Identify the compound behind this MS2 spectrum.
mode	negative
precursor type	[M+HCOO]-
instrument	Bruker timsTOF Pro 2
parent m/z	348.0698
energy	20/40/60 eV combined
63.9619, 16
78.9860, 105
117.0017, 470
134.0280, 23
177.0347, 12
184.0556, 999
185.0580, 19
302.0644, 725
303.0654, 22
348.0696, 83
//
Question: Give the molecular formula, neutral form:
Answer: C11H17N3O3S2
Question: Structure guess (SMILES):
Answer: Cc1nc(CCNC(=O)NC2CCS(=O)(=O)C2)cs1
